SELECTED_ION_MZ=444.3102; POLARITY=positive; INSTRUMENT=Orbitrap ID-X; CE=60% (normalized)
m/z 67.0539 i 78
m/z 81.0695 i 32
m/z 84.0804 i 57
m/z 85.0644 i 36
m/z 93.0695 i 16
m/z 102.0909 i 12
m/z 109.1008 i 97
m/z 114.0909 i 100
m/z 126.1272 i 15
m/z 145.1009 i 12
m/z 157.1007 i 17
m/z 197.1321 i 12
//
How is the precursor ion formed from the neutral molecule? [M+H]+. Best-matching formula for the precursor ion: C27H42NO4+. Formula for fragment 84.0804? C5H10N+. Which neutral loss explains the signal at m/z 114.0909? C21H30O3. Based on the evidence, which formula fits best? C27H41NO4. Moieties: ketone, alcohol, secondary amine, piperidine. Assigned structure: CC1=C2C(O)C3C(CC(=O)C4CC(O)CCC43C)C2CCC12OC1CC(C)CNC1C2C. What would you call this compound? Yibeissine.
